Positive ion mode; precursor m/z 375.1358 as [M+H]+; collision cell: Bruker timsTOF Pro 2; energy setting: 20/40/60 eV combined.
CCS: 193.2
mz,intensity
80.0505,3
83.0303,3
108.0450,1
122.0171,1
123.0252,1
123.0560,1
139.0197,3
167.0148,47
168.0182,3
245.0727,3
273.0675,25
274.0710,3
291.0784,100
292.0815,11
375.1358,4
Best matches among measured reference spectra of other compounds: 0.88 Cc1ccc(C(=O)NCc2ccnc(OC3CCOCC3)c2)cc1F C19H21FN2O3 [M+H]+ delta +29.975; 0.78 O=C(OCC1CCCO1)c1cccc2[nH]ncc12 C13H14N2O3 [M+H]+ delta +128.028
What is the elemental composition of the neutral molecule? C19H19FN2O5
Assigned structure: O=C(O)c1ccc(C(=O)NCc2ccnc(OC3CCOCC3)c2)c(F)c1
Record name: 3-fluoro-4-({[2-(oxan-4-yloxy)pyridin-4-yl]methyl}carbamoyl)benzoic acid
